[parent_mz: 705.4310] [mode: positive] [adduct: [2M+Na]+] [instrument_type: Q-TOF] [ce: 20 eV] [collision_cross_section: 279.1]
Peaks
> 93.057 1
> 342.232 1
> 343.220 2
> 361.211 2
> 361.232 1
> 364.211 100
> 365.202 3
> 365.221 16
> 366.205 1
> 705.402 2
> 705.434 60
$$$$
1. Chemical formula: C19H27N5O
2. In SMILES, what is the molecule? CN1CCN(C(=O)c2ncn(C(C)(C)C)n2)CC1Cc1ccccc1
3. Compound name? 2-benzyl-4-(1-tert-butyl-1H-1,2,4-triazole-3-carbonyl)-1-methylpiperazine
